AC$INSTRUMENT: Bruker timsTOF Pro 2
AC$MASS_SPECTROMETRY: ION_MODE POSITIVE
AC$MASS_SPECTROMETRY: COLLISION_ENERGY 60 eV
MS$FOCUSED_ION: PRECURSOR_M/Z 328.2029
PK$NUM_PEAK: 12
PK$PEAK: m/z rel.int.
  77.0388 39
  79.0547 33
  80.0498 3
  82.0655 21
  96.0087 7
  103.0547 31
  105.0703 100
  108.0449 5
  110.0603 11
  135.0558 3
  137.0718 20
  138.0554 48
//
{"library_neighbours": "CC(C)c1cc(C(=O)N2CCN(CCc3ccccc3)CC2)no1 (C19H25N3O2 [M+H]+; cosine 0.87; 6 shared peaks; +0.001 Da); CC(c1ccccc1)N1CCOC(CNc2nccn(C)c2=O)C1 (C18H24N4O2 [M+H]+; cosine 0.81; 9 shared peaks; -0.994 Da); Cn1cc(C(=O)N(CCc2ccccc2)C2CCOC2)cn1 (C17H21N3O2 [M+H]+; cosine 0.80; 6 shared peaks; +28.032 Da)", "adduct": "[M+H]+", "neutral_mass": "327.1947", "candidate_formulas": "C13H31Cl2N5 (-0.1 ppm), C9H26FN9OS (-2.7 ppm), C19H25N3O2 (+2.9 ppm), C13H30ClN3O4 (+9.6 ppm); 27 CHNOPSFCl formulas within 10 ppm", "formula": "C19H25N3O2", "precursor_ion": "C19H26N3O2+", "fragments": "138.0554 C7H8NO2+, 105.0703 C8H9+, 103.0547 C8H7+, 79.0547 C6H7+, 77.0388 C6H5+", "rdbe": "9", "smiles": "CC(C)c1ocnc1C(=O)N1CCN(CCc2ccccc2)CC1"}
